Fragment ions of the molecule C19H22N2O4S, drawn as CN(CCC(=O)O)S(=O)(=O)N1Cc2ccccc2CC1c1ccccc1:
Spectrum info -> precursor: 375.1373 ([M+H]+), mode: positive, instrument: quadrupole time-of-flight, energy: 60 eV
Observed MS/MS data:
206.0968 8
193.1000 6
192.0922 4
191.0858 8
178.0782 67
165.0702 8
115.0547 100
91.0549 47
